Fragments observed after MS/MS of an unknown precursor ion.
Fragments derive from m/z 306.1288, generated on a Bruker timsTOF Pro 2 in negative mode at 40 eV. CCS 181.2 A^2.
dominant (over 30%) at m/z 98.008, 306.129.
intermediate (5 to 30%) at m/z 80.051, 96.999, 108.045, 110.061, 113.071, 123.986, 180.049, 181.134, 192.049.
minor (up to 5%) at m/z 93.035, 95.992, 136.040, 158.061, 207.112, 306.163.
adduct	[M-H]-
formula	C15H21N3O2S
smiles	O=C(Nc1ccsc1)C1CCN(C(=O)N2CCCC2)CC1
name	1-(pyrrolidine-1-carbonyl)-N-(thiophen-3-yl)piperidine-4-carboxamide
